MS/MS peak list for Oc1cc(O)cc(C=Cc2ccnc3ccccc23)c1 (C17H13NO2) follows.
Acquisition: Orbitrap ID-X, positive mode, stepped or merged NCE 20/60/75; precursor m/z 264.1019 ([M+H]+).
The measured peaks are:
264.1024 100 C17H14NO2+
154.0654 33 C11H8N+
180.0813 8
192.0813 6
262.0870 6
194.0969 5
170.0605 5
143.0732 5
